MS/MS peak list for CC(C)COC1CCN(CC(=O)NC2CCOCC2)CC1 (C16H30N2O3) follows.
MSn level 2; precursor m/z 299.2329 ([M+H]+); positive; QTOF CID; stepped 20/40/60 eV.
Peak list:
m/z 299.234 (100)
m/z 225.160 (29)
m/z 170.155 (19)
m/z 114.092 (23)
m/z 98.097 (14)
m/z 96.082 (29)
CCS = 185.1
